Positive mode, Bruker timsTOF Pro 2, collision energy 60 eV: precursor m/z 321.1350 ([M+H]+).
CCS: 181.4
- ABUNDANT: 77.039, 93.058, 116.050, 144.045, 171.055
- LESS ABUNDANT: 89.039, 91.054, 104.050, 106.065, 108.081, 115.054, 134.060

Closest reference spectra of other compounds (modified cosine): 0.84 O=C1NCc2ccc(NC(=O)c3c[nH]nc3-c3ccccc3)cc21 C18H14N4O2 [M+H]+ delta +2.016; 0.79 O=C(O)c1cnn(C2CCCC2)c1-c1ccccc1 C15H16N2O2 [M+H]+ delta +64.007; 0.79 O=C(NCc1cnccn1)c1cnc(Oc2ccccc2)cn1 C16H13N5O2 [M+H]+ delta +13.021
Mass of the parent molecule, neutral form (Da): 320.1273
Empirical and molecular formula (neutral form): C18H16N4O2
Deduce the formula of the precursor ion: C18H17N4O2+
Structure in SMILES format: Cc1cc(NC(=O)c2c[nH]nc2-c2ccccc2)ccc1C(N)=O
